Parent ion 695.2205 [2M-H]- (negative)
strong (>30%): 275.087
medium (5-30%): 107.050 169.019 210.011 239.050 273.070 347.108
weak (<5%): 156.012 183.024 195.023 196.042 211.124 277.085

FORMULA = C17H20N2O4S
GROUPS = amide, sulfonamide, benzene ring
SMILES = Cc1cccc(OC(C)C(=O)NCc2cccc(S(N)(=O)=O)c2)c1
INSTRUMENT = Bruker timsTOF Pro 2
COLLISION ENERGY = 60 eV
CCS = 250.4
